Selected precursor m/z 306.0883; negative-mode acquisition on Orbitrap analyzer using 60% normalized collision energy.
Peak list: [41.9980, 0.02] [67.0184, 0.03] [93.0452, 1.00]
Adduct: [M-H]-
Neutral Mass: 307.0957
Formula: C17H13N3O3
Smiles: c1cnccc1NC(=O)c1ccccc1NC(=O)c1ccco1
